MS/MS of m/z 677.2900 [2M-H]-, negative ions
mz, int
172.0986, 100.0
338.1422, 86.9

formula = C17H22FNO5
precursor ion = C34H43F2N2O10-
smiles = COc1ccc(CC(=O)N(CCC(=O)O)C2CCOCC2)cc1F
name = 3-[2-(3-fluoro-4-methoxyphenyl)-N-(oxan-4-yl)acetamido]propanoic acid
instrument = Bruker timsTOF Pro 2
collision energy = stepped 20/40/60 eV
ccs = 252.5
